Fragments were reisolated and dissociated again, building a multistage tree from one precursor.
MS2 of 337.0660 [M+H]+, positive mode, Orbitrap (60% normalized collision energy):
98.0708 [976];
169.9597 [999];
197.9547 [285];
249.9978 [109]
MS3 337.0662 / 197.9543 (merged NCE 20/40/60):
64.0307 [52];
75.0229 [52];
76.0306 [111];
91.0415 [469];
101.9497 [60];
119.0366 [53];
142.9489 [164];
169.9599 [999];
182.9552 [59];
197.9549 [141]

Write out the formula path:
C14H18BrN4O+, minus C7H13N3 gives C7H5BrNO+
FORMULA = C14H17BrN4O
SMILES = Cc1nc(C)n(CC(C)C(=O)Nc2ccc(Br)cc2)n1
NAME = N-(4-bromophenyl)-3-(3,5-dimethyl-1H-1,2,4-triazol-1-yl)-2-methylpropanamide
